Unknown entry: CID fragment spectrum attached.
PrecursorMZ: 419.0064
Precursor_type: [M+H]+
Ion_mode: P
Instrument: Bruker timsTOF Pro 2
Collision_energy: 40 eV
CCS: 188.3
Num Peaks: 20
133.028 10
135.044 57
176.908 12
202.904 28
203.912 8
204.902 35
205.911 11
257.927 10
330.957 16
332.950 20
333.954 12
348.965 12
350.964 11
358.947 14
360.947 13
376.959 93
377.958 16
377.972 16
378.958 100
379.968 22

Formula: C18H15BrN2O3S
Smiles: C=CCOc1ccc(C=Cc2nc3sc(Br)cc3c(=O)[nH]2)cc1OC
Name: 6-bromo-2-{2-[3-methoxy-4-(prop-2-en-1-yloxy)phenyl]ethenyl}-3H,4H-thieno[2,3-d]pyrimidin-4-one
